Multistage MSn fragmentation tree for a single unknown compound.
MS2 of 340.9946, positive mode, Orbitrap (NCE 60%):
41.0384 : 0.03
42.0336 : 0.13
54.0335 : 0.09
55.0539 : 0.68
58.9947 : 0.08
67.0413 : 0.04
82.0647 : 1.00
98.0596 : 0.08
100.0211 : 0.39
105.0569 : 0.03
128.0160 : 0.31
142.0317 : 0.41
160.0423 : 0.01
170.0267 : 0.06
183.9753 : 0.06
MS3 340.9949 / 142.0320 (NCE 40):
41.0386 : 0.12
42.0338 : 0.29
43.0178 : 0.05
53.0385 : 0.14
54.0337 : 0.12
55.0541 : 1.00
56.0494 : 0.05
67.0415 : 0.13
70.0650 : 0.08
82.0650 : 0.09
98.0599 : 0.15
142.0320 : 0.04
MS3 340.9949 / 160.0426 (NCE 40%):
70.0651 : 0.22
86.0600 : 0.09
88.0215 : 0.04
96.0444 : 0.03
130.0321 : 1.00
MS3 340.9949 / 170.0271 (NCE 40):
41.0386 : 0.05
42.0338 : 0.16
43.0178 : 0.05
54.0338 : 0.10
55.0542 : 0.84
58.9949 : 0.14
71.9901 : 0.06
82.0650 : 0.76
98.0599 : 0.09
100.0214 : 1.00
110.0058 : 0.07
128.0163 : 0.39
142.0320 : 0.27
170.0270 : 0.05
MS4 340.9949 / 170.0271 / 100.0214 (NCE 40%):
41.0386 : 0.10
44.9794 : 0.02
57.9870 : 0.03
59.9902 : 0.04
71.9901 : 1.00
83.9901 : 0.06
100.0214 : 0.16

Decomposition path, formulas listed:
C13H14BrN2O2S+, minus C7H6BrNO gives C6H8NOS+
C13H14BrN2O2S+, minus C6H6BrN gives C7H8NO2S+, minus C3H2O2 gives C4H6NS+
Adduct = [M+H]+
Formula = C13H13BrN2O2S
Smiles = Cc1nc(SCC(=O)Nc2ccccc2Br)oc1C
